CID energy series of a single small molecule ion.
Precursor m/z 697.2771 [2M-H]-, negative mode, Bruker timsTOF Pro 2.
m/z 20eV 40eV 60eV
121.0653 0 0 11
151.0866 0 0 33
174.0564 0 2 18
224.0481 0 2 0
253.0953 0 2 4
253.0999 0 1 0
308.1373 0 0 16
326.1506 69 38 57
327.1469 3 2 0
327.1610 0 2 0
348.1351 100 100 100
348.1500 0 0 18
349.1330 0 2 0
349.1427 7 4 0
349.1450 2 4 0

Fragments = 348.1351 C20H18N3O3-; 121.0653 C8H9O-
Formula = C20H19N3O3
Smiles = Cc1cccc(Oc2cc(CNC(=O)c3cc[nH]c(=O)c3)ccn2)c1C
